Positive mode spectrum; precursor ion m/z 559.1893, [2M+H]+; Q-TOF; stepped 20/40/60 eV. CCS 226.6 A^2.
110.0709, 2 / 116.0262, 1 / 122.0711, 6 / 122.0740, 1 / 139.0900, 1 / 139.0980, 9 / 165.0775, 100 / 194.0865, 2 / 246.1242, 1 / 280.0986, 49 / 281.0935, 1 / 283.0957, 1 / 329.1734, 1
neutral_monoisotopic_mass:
279.0902
Based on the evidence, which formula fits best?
C10H13N7OS
Can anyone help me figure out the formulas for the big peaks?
280.0986 C10H14N7OS+, 165.0775 C7H9N4O+, 139.0980 C6H11N4+
Tentative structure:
Cc1nnc(NC(=O)NCc2nnc3n2CCC3)s1
Library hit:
3-(5-methyl-1,3,4-thiadiazol-2-yl)-1-({5H,6H,7H-pyrrolo[2,1-c][1,2,4]triazol-3-yl}methyl)urea
